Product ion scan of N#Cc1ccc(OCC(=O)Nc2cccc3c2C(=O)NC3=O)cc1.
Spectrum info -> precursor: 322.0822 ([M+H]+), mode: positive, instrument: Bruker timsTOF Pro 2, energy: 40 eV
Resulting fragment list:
strong (>30%): 102.034 [C7H4N+] 104.049 [C7H6N+] 129.046 [C8H5N2+] 132.045 [C8H6NO+] 157.041 [C9H5N2O+] 175.048
medium (5-30%): 77.036 77.038 [C6H5+] 104.046 130.040 132.039 145.043 [C8H5N2O+] 155.025 [C9H3N2O+] 175.053
weak (<5%): 119.061 [C7H7N2+] 129.041 133.040 [C7H5N2O+] 176.045 181.050 201.043
